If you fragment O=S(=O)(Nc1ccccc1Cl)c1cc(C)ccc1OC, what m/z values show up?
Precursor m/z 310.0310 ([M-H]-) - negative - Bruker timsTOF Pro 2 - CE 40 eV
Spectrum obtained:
Peak m/z: 89.026 125.004 126.011 179.035 194.060 195.069 230.038 294.000
intensity: 117 928 319 35 302 72 1000 144
assignment: - - [C6H5ClN-] - - - - [C13H9ClNO3S-]
